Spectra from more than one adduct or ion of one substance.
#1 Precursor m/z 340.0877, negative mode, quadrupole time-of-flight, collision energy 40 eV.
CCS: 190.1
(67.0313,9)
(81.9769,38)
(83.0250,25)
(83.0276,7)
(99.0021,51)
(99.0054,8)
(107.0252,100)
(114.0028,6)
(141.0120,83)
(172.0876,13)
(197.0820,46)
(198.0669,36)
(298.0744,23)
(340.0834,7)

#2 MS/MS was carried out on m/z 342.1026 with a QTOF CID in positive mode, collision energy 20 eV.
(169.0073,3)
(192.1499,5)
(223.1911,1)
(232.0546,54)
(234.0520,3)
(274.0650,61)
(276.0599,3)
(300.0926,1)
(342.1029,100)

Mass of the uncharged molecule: 341.0950 from 340.0877 as [M-H]-; 341.0953 from 342.1026 as [M+H]+.
Give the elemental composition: C16H15N5O2S. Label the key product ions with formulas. from the [M+H]+ precursor, 274.0650 C13H12N3O2S+, 232.0546 C11H10N3OS+. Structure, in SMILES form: CC(=O)Nc1nc(C(=O)Nc2cccc(Cn3ccnc3)c2)cs1. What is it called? 2-acetamido-N-{3-[(1H-imidazol-1-yl)methyl]phenyl}-1,3-thiazole-4-carboxamide.
